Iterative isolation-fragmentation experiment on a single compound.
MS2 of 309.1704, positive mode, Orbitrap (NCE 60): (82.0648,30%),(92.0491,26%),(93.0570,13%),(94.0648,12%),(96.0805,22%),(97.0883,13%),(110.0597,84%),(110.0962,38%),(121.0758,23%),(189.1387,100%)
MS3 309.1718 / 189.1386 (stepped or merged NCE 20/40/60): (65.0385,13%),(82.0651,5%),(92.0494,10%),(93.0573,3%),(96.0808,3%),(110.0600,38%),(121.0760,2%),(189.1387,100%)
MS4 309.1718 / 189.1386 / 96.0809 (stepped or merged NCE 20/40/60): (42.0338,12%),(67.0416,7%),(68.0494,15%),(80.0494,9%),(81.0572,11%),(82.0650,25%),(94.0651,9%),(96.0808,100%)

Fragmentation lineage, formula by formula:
C18H21N4O+, minus C6H4N2O gives C12H17N2+, minus C6H7N gives C6H10N+
{"adduct": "[M+H]+", "formula": "C18H20N4O", "smiles": "N#Cc1ccnc(OCC2CCN(Cc3cccnc3)CC2)c1"}
